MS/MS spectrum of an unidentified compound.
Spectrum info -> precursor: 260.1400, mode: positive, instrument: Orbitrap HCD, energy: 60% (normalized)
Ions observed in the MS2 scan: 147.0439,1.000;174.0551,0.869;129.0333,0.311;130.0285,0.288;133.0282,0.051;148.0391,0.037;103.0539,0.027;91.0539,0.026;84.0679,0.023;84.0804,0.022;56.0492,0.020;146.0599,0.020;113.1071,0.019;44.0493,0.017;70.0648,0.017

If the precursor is [M+H]+, then M = 260.1400 - 1.0073 = 259.1327 Da.
Filtering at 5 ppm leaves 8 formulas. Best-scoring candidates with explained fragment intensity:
C7H17N9S -0.2 ppm, 75%
C9H20F3N3S -1.1 ppm, 36%
C6H19ClFN7O +1.4 ppm, 55%
C14H17N3O2 +2.5 ppm, 100%
m/z 129.0333: C9H5O+ (C14H17N3O2); unassigned (C7H17N9S).
C14H17N3O2 explains the most fragment signal, so it is taken as the formula (+2.5 ppm, 8 rings plus double bonds).
Fragment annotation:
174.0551 C10H8NO2+, loss of C4H10N2
148.0391 C8H6NO2+, loss of C6H12N2
133.0282 C8H5O2+, loss of C6H13N3
130.0285 C8H4NO+, loss of C6H14N2O
129.0333 C9H5O+, loss of C5H13N3O
These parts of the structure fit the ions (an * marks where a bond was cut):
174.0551 *CCN1C(=O)c2ccccc2C1=O
148.0391 *N1C(=O)c2ccccc2C1=O
133.0282 *C(=O)c1ccccc1C(*)=O
Formula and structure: C14H17N3O2; O=C1c2ccccc2C(=O)N1CCN1CCNCC1
